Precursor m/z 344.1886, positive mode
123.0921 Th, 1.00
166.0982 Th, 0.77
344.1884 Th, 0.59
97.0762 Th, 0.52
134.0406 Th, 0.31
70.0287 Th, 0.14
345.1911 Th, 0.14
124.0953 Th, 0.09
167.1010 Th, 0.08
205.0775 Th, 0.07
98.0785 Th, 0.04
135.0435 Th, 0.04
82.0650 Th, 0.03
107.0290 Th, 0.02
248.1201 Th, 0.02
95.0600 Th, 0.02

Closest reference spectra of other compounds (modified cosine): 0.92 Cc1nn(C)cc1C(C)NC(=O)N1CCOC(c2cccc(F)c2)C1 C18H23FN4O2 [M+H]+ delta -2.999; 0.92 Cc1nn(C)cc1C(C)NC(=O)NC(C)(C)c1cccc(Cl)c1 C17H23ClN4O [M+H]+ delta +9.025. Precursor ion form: [M+H]+. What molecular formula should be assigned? C18H22FN5O. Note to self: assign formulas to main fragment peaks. 166.0982 C8H12N3O+, 123.0921 C7H11N2+, 97.0762 C5H9N2+. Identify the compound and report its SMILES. CCN(Cc1ccc(C#N)cc1F)C(=O)NC(C)c1cnn(C)c1C. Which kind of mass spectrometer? Bruker timsTOF Pro 2. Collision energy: 20/40/60 eV combined. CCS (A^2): 179.4.
